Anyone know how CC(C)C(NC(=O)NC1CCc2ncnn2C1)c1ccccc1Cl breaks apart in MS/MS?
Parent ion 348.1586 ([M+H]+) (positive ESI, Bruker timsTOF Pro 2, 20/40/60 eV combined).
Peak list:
mz	Int. [%]	label
89.039	2	C7H5+
96.056	2	C4H6N3+
122.072	20	C6H8N3+
125.016	92	C7H6Cl+
139.031	4
139.099	5	C6H11N4+
165.078	31	C7H9N4O+
167.063	8	C10H12Cl+
182.104	20	C7H12N5O+
348.159	100	C17H23ClN5O+
Collision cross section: 182.0
